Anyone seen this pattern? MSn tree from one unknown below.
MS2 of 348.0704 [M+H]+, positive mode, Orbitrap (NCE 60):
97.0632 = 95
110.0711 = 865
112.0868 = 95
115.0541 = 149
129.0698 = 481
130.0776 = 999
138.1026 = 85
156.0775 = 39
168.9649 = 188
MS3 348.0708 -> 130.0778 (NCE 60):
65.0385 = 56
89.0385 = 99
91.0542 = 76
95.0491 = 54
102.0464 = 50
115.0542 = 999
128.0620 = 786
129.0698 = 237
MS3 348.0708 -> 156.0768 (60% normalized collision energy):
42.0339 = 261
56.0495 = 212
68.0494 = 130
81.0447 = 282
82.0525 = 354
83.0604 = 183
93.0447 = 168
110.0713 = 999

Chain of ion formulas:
C16H19BrN3O+ -(C6H9BrN3O)-> C10H10+
What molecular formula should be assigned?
C16H18BrN3O
Annotated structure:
CN(C(=O)C1(Cc2ccccc2Br)CC1)c1ccn(C)n1
